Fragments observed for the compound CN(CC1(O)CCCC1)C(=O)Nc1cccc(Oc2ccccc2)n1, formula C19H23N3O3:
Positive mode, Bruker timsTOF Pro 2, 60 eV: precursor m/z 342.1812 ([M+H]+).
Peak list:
BEGIN PEAKS
77.0396(27) (C6H5+)
79.0551(16) (C6H7+)
81.0708(16) (C6H9+)
91.0297(35) (C5H3N2+)
93.0455(10) (C5H5N2+)
97.0896(7) (C6H11N+)
112.1126(14) (C7H14N+)
115.0548(24)
119.0247(32) (C6H3N2O+)
137.0353(15) (C6H5N2O2+)
142.0659(16) (C10H8N+)
170.0606(100) (C11H8NO+)
185.0716(8) (C11H9N2O+)
187.0874(6) (C11H11N2O+)
213.0668(58) (C12H9N2O2+)
END PEAKS
